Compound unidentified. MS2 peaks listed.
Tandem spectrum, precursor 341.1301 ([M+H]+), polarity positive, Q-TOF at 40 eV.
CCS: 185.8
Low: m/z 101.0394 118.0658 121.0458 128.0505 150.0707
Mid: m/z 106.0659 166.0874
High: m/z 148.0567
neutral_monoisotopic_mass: 340.1223
Note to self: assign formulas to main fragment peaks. 150.0707 C9H9FN+; 148.0567 C9H7FN+
What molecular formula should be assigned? C19H17FN2O3
How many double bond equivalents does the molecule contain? 12
Structural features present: carboxylic acid; amide; benzene ring; indole; aryl fluoride
Structure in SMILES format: O=C(O)CCc1ccc(NC(=O)Cc2c[nH]c3ccc(F)cc23)cc1
